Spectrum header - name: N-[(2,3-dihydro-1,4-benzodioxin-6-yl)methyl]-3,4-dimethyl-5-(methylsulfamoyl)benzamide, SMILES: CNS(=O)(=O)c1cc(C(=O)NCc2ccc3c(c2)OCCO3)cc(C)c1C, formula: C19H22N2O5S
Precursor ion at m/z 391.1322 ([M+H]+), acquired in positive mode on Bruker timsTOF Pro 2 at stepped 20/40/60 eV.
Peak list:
Intense [> 30 %]: 149.0603 [C9H9O2+]
Moderate [5–30 %]: 121.0661 [C8H9O+] 123.0454 [C7H7O2+] 226.0533 [C10H12NO3S+]
Faint [≤ 5 %]: 77.0403 93.0706 [C7H9+] 105.0354 195.0134
